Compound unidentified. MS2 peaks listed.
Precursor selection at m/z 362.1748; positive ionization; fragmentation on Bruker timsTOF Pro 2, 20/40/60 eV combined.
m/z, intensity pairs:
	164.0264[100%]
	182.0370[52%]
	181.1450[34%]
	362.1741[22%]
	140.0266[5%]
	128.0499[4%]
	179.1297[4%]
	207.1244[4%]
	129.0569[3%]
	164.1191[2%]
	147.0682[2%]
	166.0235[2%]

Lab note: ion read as [M+H]+, so M = 362.1748 - 1.0073 = 361.1675 Da.
Q: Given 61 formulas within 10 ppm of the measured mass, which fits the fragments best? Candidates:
C23H23NO3 -0.7 ppm, 99%
C14H25FN5O3P -1.1 ppm, 100%
C18H24ClN5O +1.6 ppm, 99%
C17H24N5O2P +2.1 ppm, 99%
C16H20FN7O2 +3.5 ppm, 100%
Equally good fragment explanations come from C18H24ClN5O and C16H20FN7O2. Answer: C18H24ClN5O, with +1.6 ppm error and RDBE 9.
So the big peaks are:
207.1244 C10H15N4O+, loss of C8H10ClN
182.0370 C9H9ClNO+, loss of C9H16N4
181.1450 C9H17N4+, loss of C9H8ClNO
179.1297 C9H15N4+, loss of C9H10ClNO
164.0264 C9H7ClN+, loss of C9H18N4O
140.0266 C7H7ClN+, loss of C11H18N4O
129.0569 C9H7N+, loss of C9H18ClN4O
128.0499 C9H6N+, loss of C9H19ClN4O
Fragments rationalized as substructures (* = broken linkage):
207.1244 *C(=O)N1CCC(c2n[nH]c(CC)n2)CC1
182.0370 *C(=O)c1cc(Cl)ccc1NCC
181.1450 *N1CCC(c2n[nH]c(CC)n2)CC1
179.1297 *N1CCC(c2n[nH]c(CC)n2)CC1
The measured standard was 4-chloro-N-ethyl-2-[4-(5-ethyl-1H-1,2,4-triazol-3-yl)piperidine-1-carbonyl]aniline (C18H24ClN5O), SMILES CCNc1ccc(Cl)cc1C(=O)N1CCC(c2n[nH]c(CC)n2)CC1.
